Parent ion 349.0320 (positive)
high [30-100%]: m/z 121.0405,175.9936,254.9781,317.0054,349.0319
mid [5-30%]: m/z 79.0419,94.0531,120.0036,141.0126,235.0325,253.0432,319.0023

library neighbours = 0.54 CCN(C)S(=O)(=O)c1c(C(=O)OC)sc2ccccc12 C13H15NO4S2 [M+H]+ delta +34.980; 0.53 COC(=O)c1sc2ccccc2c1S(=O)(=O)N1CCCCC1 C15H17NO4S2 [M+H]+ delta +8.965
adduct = [M+H]+
candidate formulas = C15H12N2O4S2 (+2.5 ppm), C15H13ClN4S2 (-6.6 ppm), C15H6F6O3 (+7.5 ppm); 143 CHNOPSFCl formulas within 10 ppm
formula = C15H12N2O4S2
fragments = 317.0054 C14H9N2O3S2+, 254.9781 C10H7O4S2+, 175.9936 C9H4O2S+
name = methyl 3-[(pyridin-3-yl)sulfamoyl]-1-benzothiophene-2-carboxylate
smiles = COC(=O)c1sc2ccccc2c1S(=O)(=O)Nc1cccnc1
instrument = Bruker timsTOF Pro 2
collision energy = 20/40/60 eV combined
ccs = 176.4
